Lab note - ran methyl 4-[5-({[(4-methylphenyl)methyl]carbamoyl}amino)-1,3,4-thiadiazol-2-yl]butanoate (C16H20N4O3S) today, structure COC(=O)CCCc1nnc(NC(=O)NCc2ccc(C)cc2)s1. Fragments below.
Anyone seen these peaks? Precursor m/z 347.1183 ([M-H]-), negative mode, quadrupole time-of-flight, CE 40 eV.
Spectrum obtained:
72.986 73
107.025 14
113.006 3
126.001 10
139.052 6
200.049 100 C7H10N3O2S-
